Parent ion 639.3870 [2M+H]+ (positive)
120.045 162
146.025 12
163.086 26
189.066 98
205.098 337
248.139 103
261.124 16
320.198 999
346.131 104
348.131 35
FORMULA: C17H25N3O3
NAME: 1-[4-(3,3-dimethylmorpholine-4-carbonyl)phenyl]-3-(propan-2-yl)urea
SMILES: c1cc(C(=O)N2CCOCC2(C)C)ccc1NC(=O)NC(C)C
INSTRUMENT: Bruker timsTOF Pro 2
COLLISION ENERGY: 20/40/60 eV combined
CCS: 261.8
